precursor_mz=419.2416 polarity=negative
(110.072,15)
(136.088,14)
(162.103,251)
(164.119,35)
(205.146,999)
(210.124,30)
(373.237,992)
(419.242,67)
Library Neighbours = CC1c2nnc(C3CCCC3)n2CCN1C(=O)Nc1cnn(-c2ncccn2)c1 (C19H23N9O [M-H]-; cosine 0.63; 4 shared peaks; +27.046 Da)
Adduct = [M+HCOO]-
Neutral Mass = 374.2430
Candidate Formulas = C19H30N6O2 (+1.0 ppm), C19H32F6 (+6.9 ppm), C16H34N6O2S (-8.0 ppm); 31 CHNOPSFCl formulas within 10 ppm
Formula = C19H30N6O2
Fragments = 373.237 C19H29N6O2-, 205.146 C11H17N4-, 162.103 C9H12N3-
Rdbe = 8
Smiles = CC1c2nnc(C3CCCC3)n2CCN1C(=O)NCCCN1CCCC1=O
Instrument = Bruker timsTOF Pro 2
Collision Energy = stepped 20/40/60 eV
Ccs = 209.2
